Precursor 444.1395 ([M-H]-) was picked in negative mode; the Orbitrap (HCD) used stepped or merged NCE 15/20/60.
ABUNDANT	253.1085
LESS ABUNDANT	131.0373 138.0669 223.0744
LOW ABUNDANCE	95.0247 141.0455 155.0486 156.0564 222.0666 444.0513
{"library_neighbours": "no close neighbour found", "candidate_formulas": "C14H20FN9O7 (-0.4 ppm), C20H18F3N7O2 (-1.4 ppm), C23H28NO4PS (-2.0 ppm), C15H21F2N9O3S (+2.6 ppm), C17H28ClN7OS2 (-3.9 ppm); 115 CHNOPSFCl formulas within 5 ppm", "formula": "C20H18F3N7O2", "fragments": "253.1085 C14H13N4O-; 141.0455 C9H5N2-; 138.0669 C6H8N3O-; 95.0247 C4H3N2O-", "name": "Acrizanib", "smiles": "CNCc1cc(Oc2ccc3c(ccn3C(=O)Nc3cc(C(F)(F)F)n(C)n3)c2)ncn1"}
